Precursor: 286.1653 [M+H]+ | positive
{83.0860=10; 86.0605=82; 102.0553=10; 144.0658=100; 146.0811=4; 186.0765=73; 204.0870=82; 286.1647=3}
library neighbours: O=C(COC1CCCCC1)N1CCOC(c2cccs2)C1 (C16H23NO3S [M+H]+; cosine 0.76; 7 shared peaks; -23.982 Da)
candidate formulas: C14H23NO5 (+1.4 ppm), C11H24FNO6 (-2.6 ppm), C9H24ClN5O3 (+4.4 ppm); 14 CHNOPSFCl formulas within 10 ppm
formula: C14H23NO5
fragments: 204.0870 C8H14NO5+, 144.0658 C6H10NO3+, 86.0605 C4H8NO+
smiles: O=C(O)CC1COCCN1C(=O)COC1CCCCC1
instrument: Bruker timsTOF Pro 2
collision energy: stepped 20/40/60 eV
ccs: 168.5
